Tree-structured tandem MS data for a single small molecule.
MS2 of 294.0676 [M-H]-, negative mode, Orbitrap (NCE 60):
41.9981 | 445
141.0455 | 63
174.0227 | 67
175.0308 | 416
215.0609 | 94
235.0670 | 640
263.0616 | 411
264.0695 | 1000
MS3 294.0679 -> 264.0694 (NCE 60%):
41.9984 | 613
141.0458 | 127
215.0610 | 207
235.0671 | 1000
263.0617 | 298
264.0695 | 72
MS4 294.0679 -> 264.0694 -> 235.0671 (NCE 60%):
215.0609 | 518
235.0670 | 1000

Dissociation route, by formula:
C16H9FN3O2- -(NO)-> C16H9FN2O- -(CHO)-> C15H8FN2-
Question: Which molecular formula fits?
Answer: C16H10FN3O2
Question: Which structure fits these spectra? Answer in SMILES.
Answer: c12ccccc1c(N=O)c(-c1c(O)[nH]c3ccc(F)cc13)[nH]2
Question: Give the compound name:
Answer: 5'-fluoroindirubinoxime
